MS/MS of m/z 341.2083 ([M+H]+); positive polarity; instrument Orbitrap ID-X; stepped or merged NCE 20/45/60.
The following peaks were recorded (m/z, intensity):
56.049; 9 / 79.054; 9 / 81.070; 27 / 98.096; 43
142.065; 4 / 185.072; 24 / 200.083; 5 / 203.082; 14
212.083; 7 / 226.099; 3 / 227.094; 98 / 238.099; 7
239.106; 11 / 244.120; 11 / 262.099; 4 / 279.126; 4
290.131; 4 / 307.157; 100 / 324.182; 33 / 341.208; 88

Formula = C18H24N6O
Smiles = Cc1cccc(Nc2nc(NC3CCCCC3N)ncc2C(N)=O)c1
